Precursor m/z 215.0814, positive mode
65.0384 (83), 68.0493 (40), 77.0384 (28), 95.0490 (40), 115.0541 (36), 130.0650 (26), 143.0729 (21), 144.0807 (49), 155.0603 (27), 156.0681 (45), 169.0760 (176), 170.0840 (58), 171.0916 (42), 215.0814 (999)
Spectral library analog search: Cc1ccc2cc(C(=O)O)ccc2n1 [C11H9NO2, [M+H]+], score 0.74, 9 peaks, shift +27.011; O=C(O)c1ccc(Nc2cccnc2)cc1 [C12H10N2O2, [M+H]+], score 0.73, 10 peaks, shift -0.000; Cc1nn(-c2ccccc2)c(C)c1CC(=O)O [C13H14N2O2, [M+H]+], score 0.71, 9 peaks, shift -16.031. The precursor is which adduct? [M+H]+. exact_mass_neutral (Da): 214.0742. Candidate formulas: C12H10N2O2 (-0.5 ppm), C9H14ClF3 (+2.4 ppm), C7H11ClN6 (+3.5 ppm), C7H13F3N2S (-4.8 ppm). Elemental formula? C12H10N2O2. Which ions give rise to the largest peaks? 170.0840 C11H10N2+; 169.0760 C11H9N2+; 156.0681 C10H8N2+. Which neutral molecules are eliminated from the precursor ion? CH2O2 (formic acid (or H2O + CO)) to 169.0760. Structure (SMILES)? Cc1ccc(-c2ccc(C(=O)O)cc2)nn1. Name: 4-(6-METHYLPYRIDAZIN-3-YL)BENZOIC ACID. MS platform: Orbitrap ID-X. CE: merged NCE 20/45/60.
